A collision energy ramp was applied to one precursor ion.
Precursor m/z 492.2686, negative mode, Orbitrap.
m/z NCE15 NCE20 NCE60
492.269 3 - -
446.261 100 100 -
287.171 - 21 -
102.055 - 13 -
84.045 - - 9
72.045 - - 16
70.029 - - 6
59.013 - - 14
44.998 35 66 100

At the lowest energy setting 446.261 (C19H36N5O7-) is the base peak; at the highest, 44.998 (CHO2-) is.
1. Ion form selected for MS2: [M+HCOO]-
2. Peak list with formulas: 446.261 C19H36N5O7-, 72.045 C3H6NO-, 59.013 C2H3O2-, 44.998 CHO2-
3. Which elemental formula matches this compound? C19H37N5O7
4. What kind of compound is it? Organooxygen compounds / Carbohydrates and carbohydrate conjugates
5. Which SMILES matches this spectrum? CNC1C(O)C(OC2C(N)CC(N)C(OC3OC(CN)=CCC3N)C2O)OCC1(C)O
6. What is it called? sisomicin
